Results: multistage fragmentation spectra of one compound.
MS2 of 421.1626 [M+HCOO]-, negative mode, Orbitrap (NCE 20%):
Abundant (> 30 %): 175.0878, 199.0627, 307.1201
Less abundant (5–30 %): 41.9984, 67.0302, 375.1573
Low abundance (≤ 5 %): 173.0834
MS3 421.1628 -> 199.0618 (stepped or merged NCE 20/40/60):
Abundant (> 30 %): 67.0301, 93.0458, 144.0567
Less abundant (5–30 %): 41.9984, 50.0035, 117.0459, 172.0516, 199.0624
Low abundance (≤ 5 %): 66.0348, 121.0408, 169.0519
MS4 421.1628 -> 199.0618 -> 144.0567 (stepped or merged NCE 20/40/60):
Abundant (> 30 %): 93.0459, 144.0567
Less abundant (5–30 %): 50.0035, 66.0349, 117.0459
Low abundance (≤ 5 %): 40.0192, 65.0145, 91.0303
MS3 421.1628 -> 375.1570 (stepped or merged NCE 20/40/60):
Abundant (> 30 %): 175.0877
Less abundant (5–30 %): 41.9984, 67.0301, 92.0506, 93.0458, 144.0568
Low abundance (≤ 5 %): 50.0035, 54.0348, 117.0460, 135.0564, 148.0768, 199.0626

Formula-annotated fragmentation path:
C21H21N6O4- -(C11H14N2O3)-> C10H7N4O- -(C2HNO)-> C8H6N3-
C21H21N6O4- -(CH2O2)-> C20H19N6O2-
- Formula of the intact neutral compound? C20H20N6O2
- Structure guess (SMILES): c1cncn1-c1ncccc1CNC(=O)Nc1cccc(C(=O)NC2CC2)c1
